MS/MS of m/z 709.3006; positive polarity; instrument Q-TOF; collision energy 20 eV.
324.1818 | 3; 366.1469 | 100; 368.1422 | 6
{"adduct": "[2M+Na]+", "formula": "C15H25N3O4S"}
